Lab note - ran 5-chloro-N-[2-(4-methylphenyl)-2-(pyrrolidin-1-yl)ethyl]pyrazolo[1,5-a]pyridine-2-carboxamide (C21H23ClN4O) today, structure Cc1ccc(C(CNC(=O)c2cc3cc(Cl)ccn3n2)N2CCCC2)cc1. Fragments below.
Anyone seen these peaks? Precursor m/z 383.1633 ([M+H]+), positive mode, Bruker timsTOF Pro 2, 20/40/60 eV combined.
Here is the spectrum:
```text
mz 179.0017 intensity 100 (C8H4ClN2O+)
mz 312.0913 intensity 72 (C17H15ClN3O+)
mz 151.0066 intensity 19 (C7H4ClN2+)
mz 383.1645 intensity 16 (C21H24ClN4O+)
mz 123.9958 intensity 11
mz 116.0378 intensity 4
mz 294.0805 intensity 3 (C17H13ClN3+)
```
Ion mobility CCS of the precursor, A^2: 197.4
